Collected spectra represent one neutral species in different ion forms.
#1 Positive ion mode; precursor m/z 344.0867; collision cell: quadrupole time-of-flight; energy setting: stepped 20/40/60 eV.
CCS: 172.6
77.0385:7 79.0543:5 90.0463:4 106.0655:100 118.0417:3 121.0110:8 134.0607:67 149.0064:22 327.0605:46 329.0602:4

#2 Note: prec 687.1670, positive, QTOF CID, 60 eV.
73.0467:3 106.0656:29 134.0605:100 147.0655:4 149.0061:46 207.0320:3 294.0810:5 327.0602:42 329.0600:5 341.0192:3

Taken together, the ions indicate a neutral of 343.0794 from 344.0867 as [M+H]+, 343.0799 from 687.1670 as [2M+H]+.
Formula	C17H14FN3O2S
Fragments	from the [M+H]+ precursor, 327.0605 C17H12FN2O2S+, 121.0110 C7H5S+, 106.0655 C7H8N+, 79.0543 C6H7+, 77.0385 C6H5+
Smiles	Fc1ccccc1Cc1nnc(SCc2ccc(C(N)=O)cc2)o1
